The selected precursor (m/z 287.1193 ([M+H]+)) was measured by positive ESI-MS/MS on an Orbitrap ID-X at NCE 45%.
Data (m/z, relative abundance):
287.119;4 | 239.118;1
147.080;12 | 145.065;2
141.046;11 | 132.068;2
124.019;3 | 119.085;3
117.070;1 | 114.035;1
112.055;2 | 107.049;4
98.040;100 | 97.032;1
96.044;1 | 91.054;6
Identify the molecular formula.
C16H15FN2O2
Give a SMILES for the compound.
O=C(NC1CCc2ccccc2OC1)c1ccncc1F
